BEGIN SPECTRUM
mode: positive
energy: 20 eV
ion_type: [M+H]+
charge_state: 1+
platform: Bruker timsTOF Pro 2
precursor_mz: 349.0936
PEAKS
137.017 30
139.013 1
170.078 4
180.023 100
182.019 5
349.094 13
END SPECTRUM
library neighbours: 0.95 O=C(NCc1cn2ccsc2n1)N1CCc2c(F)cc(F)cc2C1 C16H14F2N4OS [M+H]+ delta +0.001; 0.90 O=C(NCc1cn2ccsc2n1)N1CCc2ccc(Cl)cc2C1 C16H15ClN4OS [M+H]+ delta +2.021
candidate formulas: C15H13FN4O5 (-1.9 ppm), C16H14F2N4OS (+2.0 ppm), C18H20O3S2 (+2.7 ppm), C9H18ClFN4O7 (+4.4 ppm); 107 CHNOPSFCl formulas within 10 ppm
formula: C16H14F2N4OS
precursor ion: C16H15F2N4OS+
fragments: 180.023 C7H6N3OS+; 170.078 C9H10F2N+; 137.017 C6H5N2S+
smiles: O=C(NCc1cn2ccsc2n1)N1CCc2c(F)ccc(F)c2C1
name: 5,8-difluoro-N-({imidazo[2,1-b][1,3]thiazol-6-yl}methyl)-1,2,3,4-tetrahydroisoquinoline-2-carboxamide
